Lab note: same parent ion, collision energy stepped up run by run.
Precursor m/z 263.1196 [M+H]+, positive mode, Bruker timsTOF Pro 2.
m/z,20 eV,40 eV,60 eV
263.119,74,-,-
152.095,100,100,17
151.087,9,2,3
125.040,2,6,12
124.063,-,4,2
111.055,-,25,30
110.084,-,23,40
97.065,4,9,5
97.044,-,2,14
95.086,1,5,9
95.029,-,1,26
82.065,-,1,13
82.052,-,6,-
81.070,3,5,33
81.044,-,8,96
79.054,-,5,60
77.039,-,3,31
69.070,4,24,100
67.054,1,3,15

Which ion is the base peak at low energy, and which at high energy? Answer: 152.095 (C8H12N2O+) and 69.070 (C5H9+), respectively.
Annotated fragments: 152.095 C8H12N2O+; 125.040 C7H6FO+; 111.055 C5H7N2O+; 110.084 C6H10N2+; 97.044 C6H6F+; 95.029 C6H4F+; 81.070 C6H9+; 81.044 C4H5N2+
What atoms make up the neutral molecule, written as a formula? C14H15FN2O2
Best-matching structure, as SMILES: c1(OCc2nnc(C3CCCC3)o2)ccccc1F
Record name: 2-cyclopentyl-5-[(2-fluorophenoxy)methyl]-1,3,4-oxadiazole
